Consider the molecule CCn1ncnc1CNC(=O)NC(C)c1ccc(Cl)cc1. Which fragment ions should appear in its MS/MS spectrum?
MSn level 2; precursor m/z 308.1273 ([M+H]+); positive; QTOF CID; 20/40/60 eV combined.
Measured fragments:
mass_to_charge:70.0409 | intensity:10
mass_to_charge:77.0394 | intensity:9
mass_to_charge:82.0408 | intensity:14
mass_to_charge:98.0717 | intensity:19
mass_to_charge:103.0548 | intensity:24
mass_to_charge:110.0718 | intensity:53
mass_to_charge:127.0986 | intensity:100
mass_to_charge:139.0315 | intensity:35
mass_to_charge:153.0778 | intensity:18
mass_to_charge:170.1045 | intensity:3
Ion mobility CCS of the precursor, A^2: 171.5
